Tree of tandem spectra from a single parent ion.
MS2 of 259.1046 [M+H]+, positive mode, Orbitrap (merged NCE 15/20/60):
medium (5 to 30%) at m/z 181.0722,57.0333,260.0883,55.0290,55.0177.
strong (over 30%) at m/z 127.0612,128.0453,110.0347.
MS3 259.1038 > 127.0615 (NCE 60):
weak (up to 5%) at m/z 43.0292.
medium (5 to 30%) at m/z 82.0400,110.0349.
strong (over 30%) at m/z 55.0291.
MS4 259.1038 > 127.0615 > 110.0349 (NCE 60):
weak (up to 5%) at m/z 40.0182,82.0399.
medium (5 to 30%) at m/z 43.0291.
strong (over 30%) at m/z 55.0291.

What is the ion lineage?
C9H15N4O5+ -(C5H8O4)-> C4H7N4O+ -(H3N)-> C4H4N3O+
formula: C9H14N4O5
class: Imidazole ribonucleosides and ribonucleotides
np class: Carbohydrates; Nucleosides
name: Acadesine
smiles: NC(=O)c1ncn(C2OC(CO)C(O)C2O)c1N
reported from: Neurospora crassa
